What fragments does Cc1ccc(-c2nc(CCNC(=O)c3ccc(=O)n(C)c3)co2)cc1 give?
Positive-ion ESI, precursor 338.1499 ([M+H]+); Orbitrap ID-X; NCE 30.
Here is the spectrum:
| m/z | rel. int. |
|---|---|
| 69.0332 | 45 |
| 118.0649 | 69 |
| 136.0391 | 999 |
| 158.0963 | 56 |
| 186.0914 | 934 |
| 229.0978 | 37 |
